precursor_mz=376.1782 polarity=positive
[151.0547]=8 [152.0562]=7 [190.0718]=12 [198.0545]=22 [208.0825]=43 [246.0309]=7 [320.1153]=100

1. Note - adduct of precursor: [M+H]+
2. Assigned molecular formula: C18H22FN5O3
3. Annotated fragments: 320.1153 C14H15FN5O3+; 208.0825 C8H10N5O2+; 190.0718 C8H8N5O+; 152.0562 C5H6N5O+
4. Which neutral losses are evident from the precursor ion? C4H8 (butene) to 320.1153
5. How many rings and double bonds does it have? 10
6. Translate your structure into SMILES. CC(C)(C)n1ncc2c(=O)[nH]c(NCC(O)COc3ccc(F)cc3)nc21
7. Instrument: Orbitrap ID-X
8. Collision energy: NCE 30%
